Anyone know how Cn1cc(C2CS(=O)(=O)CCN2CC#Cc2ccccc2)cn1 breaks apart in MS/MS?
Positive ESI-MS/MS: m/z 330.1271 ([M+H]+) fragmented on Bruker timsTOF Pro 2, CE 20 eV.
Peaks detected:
95.061 3 C5H7N2+
115.055 64 C9H7+
120.012 6 C3H6NO2S+
121.076 3 C7H9N2+
144.082 2 C10H10N+
158.098 4 C11H12N+
159.105 3 C11H13N+
164.119 3 C9H14N3+
228.081 100
330.128 14 C17H20N3O2S+
